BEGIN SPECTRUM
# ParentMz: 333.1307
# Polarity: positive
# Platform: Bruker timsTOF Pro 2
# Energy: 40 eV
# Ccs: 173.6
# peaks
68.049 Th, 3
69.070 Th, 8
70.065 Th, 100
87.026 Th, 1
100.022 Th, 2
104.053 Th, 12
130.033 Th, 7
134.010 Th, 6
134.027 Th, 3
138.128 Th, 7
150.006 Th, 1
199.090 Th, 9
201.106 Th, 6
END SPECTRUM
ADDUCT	[M+H]+
NEUTRAL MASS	332.1228
PRECURSOR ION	C14H25N2O3S2+
FRAGMENTS	199.090 C9H15N2OS+; 104.053 C4H10NS+; 70.065 C4H8N+
DIAGNOSTIC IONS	70.065 = pyrrolinium (proline/pyrrolidine immonium)
FORMULA	C14H24N2O3S2
RDBE	4
GROUPS	amide, sulfonamide, thioether, pyrrolidine
SMILES	O=C(C1CCCN1S(=O)(=O)C1CCCC1)N1CCSCC1
